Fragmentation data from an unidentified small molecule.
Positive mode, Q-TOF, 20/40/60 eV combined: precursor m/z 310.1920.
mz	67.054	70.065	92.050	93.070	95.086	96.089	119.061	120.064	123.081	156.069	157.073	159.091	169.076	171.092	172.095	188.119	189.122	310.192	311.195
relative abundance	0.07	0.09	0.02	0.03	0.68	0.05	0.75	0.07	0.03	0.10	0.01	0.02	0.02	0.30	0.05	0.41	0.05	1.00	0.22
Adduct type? [M+H]+. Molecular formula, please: C19H23N3O. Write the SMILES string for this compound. O=C(C1CC2CCC1C2)N1CCCC1c1nc2ccccc2[nH]1.
